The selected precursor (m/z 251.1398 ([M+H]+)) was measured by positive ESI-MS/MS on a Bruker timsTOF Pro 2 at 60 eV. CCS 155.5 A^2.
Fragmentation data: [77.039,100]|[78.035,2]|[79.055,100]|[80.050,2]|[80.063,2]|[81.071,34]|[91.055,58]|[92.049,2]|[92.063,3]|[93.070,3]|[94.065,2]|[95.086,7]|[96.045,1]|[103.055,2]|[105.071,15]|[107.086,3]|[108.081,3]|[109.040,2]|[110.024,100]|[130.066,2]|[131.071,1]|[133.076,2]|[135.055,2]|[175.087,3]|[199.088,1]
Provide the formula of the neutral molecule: C13H18N2O3. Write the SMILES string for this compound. c1(C(=O)NC2CCOC23CCCC3)cc(C)on1. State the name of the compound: 5-methyl-N-{1-oxaspiro[4.4]nonan-4-yl}-1,2-oxazole-3-carboxamide.
